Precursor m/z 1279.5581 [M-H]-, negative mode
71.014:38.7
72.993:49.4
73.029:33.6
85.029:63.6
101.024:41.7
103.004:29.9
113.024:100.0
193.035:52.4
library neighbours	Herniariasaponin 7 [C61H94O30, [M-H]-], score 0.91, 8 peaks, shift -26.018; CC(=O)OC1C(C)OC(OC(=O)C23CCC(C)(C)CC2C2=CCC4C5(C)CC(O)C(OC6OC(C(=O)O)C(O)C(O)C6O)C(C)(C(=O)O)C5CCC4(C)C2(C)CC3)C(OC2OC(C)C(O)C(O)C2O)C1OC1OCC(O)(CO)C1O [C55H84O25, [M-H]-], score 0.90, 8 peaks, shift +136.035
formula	C59H92O30
diagnostic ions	113.024 = hexuronic-acid or hexose ring fragment
class	Lipids and lipid-like molecules > Prenol lipids > Terpene glycosides
groups	carboxylic acid; ester; alcohol; glycoside
smiles	CC1OC(OC(=O)C23CCC4(C)C(=CCC5C6(C)CC(O)C(OC7OC(C(=O)O)C(O)C(O)C7O)C(C)(C(=O)O)C6CCC54C)C2CC(C)(C)CC3O)C(OC2OC(C)C(O)C(OC3OCC(O)(CO)C3OC3OC(CO)C(O)C(O)C3O)C2O)C(O)C1O
instrument	Orbitrap ID-X
collision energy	merged NCE 20/30/45/60
